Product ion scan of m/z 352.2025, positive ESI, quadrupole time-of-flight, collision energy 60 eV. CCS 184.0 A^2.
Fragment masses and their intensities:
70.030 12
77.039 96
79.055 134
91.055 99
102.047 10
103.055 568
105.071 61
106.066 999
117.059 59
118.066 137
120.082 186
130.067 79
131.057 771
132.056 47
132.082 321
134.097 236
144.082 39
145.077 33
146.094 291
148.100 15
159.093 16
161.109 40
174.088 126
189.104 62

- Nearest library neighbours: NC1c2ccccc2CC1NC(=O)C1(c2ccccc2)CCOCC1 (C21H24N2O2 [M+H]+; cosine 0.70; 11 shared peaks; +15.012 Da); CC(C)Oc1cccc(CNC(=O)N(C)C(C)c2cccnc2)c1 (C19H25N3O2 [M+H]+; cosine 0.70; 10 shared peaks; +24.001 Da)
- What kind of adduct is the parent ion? [M+H]+
- Neutral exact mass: 351.1947
- Formulas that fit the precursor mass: C16H28F3N3S (-1.1 ppm), C21H25N3O2 (+1.6 ppm), C11H23F2N9O2 (+2.7 ppm), C16H23F2N7 (-8.8 ppm), C26H25N (-9.9 ppm); 34 CHNOPSFCl formulas within 10 ppm
- Empirical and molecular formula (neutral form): C21H25N3O2
- Marker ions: 91.055 = benzyl/tropylium; 77.039 = phenyl
- What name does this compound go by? N-[3-(1-methyl-2,3,4,5-tetrahydro-1H-1,4-benzodiazepin-4-yl)-3-oxo-1-phenylpropyl]acetamide
- SMILES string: N(C(C)=O)C(CC(=O)N1CCN(C)c2ccccc2C1)c1ccccc1
